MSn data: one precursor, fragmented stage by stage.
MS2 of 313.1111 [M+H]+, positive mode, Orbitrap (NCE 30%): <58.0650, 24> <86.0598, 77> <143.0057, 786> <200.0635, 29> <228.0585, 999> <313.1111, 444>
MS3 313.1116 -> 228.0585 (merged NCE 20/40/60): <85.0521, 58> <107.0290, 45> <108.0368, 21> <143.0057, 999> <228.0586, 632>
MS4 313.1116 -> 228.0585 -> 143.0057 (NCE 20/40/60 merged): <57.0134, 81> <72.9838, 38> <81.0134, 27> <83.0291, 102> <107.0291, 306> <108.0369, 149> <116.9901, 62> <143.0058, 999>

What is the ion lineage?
C15H19ClFN2O2+ -(C4H7NO)-> C11H12ClFNO+ -(C4H7NO)-> C7H5ClF+
{"formula": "C15H18ClFN2O2", "smiles": "C1CC1NC(=O)C1CN(Cc2c(F)cccc2Cl)CCO1"}
